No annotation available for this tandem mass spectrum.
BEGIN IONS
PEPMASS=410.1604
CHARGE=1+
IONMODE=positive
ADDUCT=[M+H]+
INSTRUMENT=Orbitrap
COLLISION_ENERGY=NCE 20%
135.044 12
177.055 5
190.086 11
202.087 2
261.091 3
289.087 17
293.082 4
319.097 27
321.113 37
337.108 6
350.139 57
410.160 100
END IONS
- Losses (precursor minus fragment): C2H4O2 (acetic acid) to 350.139
- Composition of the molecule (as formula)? C23H23NO6
- Natural-product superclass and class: Alkaloids; Tyrosine alkaloids
- Name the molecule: Acetylcorynoline
- Putative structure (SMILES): CC(=O)OC1Cc2cc3c(cc2C2N(C)Cc4c(ccc5c4OCO5)C12C)OCO3
